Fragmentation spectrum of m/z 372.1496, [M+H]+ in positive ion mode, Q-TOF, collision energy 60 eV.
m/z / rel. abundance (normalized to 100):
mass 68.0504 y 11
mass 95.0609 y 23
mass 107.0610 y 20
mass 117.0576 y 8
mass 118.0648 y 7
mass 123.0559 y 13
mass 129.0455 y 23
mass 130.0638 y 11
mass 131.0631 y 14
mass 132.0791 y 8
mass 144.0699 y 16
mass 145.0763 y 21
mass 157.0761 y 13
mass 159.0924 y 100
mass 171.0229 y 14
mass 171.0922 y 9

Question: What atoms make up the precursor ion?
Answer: C18H22N5O2S+
Question: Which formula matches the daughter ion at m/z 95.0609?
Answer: C5H7N2+
Question: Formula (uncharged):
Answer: C18H21N5O2S
Question: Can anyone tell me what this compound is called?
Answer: 2-(4-{5H,6H,7H-pyrrolo[1,2-a]imidazole-3-sulfonyl}-1,4-diazepan-1-yl)benzonitrile
Question: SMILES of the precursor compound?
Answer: N#Cc1ccccc1N1CCCN(S(=O)(=O)c2cnc3n2CCC3)CC1
